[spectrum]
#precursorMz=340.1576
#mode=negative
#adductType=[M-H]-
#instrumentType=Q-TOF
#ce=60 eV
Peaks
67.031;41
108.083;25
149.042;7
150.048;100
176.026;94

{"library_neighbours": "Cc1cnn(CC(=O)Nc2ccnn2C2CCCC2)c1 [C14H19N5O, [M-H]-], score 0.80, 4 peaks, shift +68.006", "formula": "C18H20FN5O", "fragments": "150.048 C7H5FN3-, 67.031 C3H3N2-", "rdbe": "11", "smiles": "c1cc(C(=O)Nc2nc3ccc(F)cc3n2CC)n(C2CCCC2)n1"}
